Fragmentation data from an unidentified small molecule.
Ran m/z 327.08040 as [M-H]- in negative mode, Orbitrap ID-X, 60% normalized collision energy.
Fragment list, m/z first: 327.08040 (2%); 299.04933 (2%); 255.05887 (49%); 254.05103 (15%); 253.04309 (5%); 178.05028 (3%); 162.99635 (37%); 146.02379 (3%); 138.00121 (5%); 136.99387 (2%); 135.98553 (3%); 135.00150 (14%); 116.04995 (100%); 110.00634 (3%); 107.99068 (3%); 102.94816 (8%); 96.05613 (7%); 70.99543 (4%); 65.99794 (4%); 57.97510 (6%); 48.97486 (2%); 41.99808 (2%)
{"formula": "C17H16N2O3S", "groups": "ester; benzene ring; thiophene; pyrimidine", "smiles": "CCOC(=O)c1sc2nc(Cc3ccccc3)[nH]c(=O)c2c1C", "name": "ethyl 2-benzyl-5-methyl-4-oxo-3,4-dihydrothieno[2,3-d]pyrimidine-6-carboxylate"}
